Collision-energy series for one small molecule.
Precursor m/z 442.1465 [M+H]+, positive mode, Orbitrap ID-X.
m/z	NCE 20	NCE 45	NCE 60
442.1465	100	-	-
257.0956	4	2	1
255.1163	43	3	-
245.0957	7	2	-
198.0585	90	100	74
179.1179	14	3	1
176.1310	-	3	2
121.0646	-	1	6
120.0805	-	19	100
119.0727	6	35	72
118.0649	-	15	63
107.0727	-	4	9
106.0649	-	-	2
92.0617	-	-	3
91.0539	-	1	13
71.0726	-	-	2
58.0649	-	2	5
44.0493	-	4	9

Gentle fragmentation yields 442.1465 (C19H28N3O5S2+) as the main ion, while stronger fragmentation makes 120.0805 (C8H10N+) the main ion.
Which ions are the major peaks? 255.1163 C12H19N2O2S+, 198.0585 C9H12NO2S+, 179.1179 C10H15N2O+, 120.0805 C8H10N+, 119.0727 C8H9N+, 118.0649 C8H8N+, 91.0539 C7H7+
Anyone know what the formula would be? C19H27N3O5S2
Chemical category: Benzenoids > Benzene and substituted derivatives > Sulfanilides
SMILES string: CN(CCOc1ccc(NS(C)(=O)=O)cc1)CCc1ccc(NS(C)(=O)=O)cc1
Substance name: Dofetilide
